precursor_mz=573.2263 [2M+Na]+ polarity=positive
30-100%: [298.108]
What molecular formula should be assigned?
C13H14FN5O
Instrument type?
Bruker timsTOF Pro 2
Collision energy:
20/40/60 eV combined
CCS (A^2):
229.2
